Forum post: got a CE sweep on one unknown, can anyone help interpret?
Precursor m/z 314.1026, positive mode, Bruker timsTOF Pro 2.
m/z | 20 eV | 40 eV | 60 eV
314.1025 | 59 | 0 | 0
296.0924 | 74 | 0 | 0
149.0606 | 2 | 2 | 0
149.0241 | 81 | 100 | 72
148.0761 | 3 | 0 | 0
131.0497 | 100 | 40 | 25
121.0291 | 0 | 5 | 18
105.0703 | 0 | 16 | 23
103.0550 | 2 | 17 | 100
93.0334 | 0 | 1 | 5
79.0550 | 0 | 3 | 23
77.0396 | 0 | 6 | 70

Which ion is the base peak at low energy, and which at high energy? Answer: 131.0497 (C9H7O+) and 103.0550 (C8H7+), respectively.
How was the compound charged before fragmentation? [M+H]+. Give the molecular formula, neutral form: C17H15NO5. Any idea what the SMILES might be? O=C(O)c1ccc(CCNC(=O)c2cccc3c2OCO3)cc1. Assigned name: 4-{2-[(1,3-dioxaindan-4-yl)formamido]ethyl}benzoic acid.
